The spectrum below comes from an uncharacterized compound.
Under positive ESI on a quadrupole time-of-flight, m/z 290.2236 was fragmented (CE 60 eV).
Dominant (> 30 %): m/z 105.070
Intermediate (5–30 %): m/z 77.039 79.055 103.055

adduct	[M+H]+
formula	C17H27N3O
smiles	CC(CNC(=O)Cc1ccc(C)cc1)N1CCN(C)CC1
name	2-(4-methylphenyl)-N-[2-(4-methylpiperazin-1-yl)propyl]acetamide
